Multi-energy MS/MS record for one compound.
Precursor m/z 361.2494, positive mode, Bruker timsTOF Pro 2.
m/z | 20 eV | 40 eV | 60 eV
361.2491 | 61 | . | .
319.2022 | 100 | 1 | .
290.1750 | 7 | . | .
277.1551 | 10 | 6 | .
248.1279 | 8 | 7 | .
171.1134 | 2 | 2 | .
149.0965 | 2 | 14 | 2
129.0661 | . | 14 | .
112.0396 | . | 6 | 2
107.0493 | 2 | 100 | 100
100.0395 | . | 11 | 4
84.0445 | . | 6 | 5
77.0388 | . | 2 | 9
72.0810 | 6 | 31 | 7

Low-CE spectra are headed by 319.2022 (C18H27N2O3+); high-CE spectra are headed by 107.0493 (C7H7O+).
Question: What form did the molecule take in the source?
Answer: [M+H]+
Question: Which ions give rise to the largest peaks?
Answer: 319.2022 C18H27N2O3+; 277.1551 C15H21N2O3+; 149.0965 C10H13O+; 129.0661 C5H9N2O2+; 107.0493 C7H7O+; 100.0395 C4H6NO2+; 72.0810 C4H10N+
Question: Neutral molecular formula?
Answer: C21H32N2O3
Question: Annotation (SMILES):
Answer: CC(CCc1ccc(OC(C)C)cc1)NC(=O)C1CC(=O)N(C(C)C)C1
Question: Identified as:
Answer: 5-oxo-1-(propan-2-yl)-N-{4-[4-(propan-2-yloxy)phenyl]butan-2-yl}pyrrolidine-3-carboxamide
